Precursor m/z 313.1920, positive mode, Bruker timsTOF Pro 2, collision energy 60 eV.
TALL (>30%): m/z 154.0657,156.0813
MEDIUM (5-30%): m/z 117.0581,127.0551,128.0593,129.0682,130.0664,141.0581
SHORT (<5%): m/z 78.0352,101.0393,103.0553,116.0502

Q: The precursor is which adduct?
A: [M+H]+
Q: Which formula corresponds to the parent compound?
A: C19H24N2O2
Q: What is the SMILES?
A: Cc1cc(CN2CCCC(CCC(=O)O)C2)cc2cccnc12
